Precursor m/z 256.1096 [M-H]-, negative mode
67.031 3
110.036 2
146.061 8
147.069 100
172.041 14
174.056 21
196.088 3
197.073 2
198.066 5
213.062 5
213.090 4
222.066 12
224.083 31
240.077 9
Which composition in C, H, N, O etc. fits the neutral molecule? C14H15N3O2. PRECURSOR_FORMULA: C14H14N3O2-. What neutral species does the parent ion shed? CH4O (methanol) to 224.083. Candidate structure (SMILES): COc1ccc2c(c1NC(=O)c1cc[nH]n1)CCC2. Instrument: Bruker timsTOF Pro 2. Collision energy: 40 eV. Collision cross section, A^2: 161.2.
